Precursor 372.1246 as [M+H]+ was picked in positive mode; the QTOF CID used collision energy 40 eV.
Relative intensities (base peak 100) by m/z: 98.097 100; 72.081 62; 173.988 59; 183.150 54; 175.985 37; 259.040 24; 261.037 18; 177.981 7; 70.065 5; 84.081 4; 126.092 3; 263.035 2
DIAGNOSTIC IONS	84.081 = tetrahydropyridinium (piperidine type)
FORMULA	C17H23Cl2N3O2
SMILES	CCN(CC(=O)Nc1cc(Cl)ccc1Cl)CC(=O)N1CCCCC1
